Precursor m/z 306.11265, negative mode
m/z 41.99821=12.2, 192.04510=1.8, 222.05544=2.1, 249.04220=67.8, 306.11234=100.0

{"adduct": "[M-H]-", "formula": "C19H17NO3", "diagnostic_ions": "41.99821 = cyanate", "rdbe": "12", "class": "Phenanthrenes and derivatives / Phenanthraquinones", "smiles": "CC(C)(C)C(=O)Nc1ccc2c(c1)C(=O)C(=O)c1ccccc1-2", "instrument": "Orbitrap ID-X, MSn scans merged into one pseudo-MS2", "collision_energy": "NCE 20/40/45/60 merged"}
